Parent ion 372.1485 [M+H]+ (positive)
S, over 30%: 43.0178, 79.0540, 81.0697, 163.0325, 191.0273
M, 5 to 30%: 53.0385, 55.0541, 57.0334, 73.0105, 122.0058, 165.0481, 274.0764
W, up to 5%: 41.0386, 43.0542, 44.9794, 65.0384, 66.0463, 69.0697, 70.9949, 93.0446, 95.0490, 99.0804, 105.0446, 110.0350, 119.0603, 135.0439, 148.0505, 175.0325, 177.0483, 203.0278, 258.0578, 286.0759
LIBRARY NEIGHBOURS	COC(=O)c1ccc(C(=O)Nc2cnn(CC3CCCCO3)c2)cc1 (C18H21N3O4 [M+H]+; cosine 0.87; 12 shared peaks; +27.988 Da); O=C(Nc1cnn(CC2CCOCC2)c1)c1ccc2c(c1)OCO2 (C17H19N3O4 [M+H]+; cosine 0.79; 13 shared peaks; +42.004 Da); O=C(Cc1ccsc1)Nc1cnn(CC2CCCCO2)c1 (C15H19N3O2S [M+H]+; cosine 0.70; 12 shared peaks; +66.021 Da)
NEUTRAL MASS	371.1416
FORMULA	C18H21N5O2S
SMILES	Cc1nc(-n2cccc2)sc1C(=O)Nc1cnn(CC2CCCCO2)c1
INSTRUMENT	Orbitrap ID-X
COLLISION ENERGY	NCE 60
